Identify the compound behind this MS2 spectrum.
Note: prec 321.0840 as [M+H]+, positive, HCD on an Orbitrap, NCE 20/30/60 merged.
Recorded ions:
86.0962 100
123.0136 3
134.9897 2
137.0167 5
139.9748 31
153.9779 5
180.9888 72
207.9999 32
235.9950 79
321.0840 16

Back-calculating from [M+H]+, 321.0840 - 1.0073 yields a neutral mass of 320.0767 Da.
5 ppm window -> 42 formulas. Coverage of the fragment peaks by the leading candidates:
C10H13FN4O7 -0.3 ppm, 97%
C8H15F3N4O4S +0.4 ppm, 88%
C14H16N4OS2 +0.5 ppm, 100%
Anyone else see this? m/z 123.0136 fits C6H5NS+ from C14H16N4OS2 but nothing from C10H13FN4O7.
Preferred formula C14H16N4OS2 -- +0.5 ppm, RDBE 9, strongest fragment support.
So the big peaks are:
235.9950 C9H6N3OS2+, loss of piperidine (C5H11N)
207.9999 C8H6N3S2+, loss of C6H11NO
86.0962 C5H12N+, loss of C9H5N3OS2
We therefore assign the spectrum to Oc1c(C(c2ccsc2)N2CCCCC2)sc2ncnn12, a compound of formula C14H16N4OS2.
